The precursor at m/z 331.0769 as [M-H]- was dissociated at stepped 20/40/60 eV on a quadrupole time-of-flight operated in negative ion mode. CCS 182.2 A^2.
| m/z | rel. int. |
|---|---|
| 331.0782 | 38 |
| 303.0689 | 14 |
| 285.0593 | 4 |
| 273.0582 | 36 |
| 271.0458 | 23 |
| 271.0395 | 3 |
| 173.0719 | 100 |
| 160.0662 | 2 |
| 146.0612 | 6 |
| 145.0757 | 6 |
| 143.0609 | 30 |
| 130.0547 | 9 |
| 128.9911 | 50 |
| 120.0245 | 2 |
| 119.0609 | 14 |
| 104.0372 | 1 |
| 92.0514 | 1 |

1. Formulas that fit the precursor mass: C16H14ClFN4O (+0.5 ppm), C15H19Cl2FN2O (-5.0 ppm), C19H12F4O (+5.3 ppm), C9H16F3N4O4P (-5.9 ppm); 89 CHNOPSFCl formulas within 10 ppm
2. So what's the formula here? C16H14ClFN4O
3. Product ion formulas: 143.0609 C9H7N2-; 128.9911 C6H3ClF-
4. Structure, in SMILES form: OCc1cn(-c2ccc(NCc3ccc(F)c(Cl)c3)cc2)nn1
